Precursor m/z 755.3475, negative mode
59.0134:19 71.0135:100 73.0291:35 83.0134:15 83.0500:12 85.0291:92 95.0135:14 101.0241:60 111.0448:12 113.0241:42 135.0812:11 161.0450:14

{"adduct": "[M+HCOO]-", "formula": "C36H54O14", "class": "Lipids and lipid-like molecules > Steroids and steroid derivatives > Steroid lactones", "np_class": "Terpenoids > Steroids", "name": "Strophanthin K", "smiles": "COC1CC(OC2CCC3(C=O)C4CCC5(C)C(C6=CC(=O)OC6)CCC5(O)C4CCC3(O)C2)OC(C)C1OC1OC(CO)C(O)C(O)C1O", "reported_from": "Strophanthus kombe, Adonis tianschanica and 1 more", "instrument": "Orbitrap ID-X", "collision_energy": "NCE 60"}
